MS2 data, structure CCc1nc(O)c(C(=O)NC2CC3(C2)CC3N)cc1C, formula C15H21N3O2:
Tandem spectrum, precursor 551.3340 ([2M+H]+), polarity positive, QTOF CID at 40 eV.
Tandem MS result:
# Big peaks (> 30 %)
96.0815 [C6H10N+] / 164.0710 [C9H10NO2+] / 181.0969 [C9H13N2O2+] / 221.1282 [C12H17N2O2+] / 276.1719 [C15H22N3O2+]
